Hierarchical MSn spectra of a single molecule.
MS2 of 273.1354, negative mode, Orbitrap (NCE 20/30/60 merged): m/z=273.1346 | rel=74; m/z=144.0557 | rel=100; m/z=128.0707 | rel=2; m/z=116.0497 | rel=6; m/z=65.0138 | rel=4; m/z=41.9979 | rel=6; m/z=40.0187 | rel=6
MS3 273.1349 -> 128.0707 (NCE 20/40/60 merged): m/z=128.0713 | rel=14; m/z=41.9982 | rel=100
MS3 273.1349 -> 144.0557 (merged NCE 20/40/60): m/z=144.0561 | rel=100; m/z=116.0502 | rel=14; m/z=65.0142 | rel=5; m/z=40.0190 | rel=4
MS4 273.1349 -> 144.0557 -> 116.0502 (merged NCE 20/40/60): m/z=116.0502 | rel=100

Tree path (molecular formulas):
C14H17N4O2- -(C6H11NO2)-> C8H6N3- -(N2)-> C8H6N-
{"adduct": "[M-H]-", "formula": "C14H18N4O2", "smiles": "CC(C)C(CO)NC(=O)c1cc(-c2ccncc2)n[nH]1"}
